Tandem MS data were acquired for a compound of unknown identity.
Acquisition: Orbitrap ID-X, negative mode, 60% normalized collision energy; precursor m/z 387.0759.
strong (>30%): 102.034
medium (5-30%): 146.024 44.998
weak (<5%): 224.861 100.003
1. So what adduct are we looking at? [M+HCOO]-
2. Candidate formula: C18H15ClN2O3
3. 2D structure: N#Cc1ccc(C(=O)OCC(=O)NCCc2ccc(Cl)cc2)cc1
